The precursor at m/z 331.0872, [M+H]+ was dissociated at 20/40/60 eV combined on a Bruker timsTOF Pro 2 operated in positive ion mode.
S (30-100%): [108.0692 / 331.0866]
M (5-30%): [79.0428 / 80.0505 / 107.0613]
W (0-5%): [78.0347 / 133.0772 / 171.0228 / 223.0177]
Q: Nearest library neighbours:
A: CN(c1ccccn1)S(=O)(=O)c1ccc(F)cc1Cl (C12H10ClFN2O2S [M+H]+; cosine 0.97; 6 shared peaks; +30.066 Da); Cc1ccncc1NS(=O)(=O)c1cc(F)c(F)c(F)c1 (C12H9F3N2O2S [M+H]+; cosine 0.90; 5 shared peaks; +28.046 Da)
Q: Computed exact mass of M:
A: 330.0787
Q: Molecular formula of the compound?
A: C15H14N4O3S
Q: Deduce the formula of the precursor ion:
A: C15H15N4O3S+
Q: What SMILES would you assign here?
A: CN(c1ccccn1)S(=O)(=O)c1cnc2onc(C3CC3)c2c1
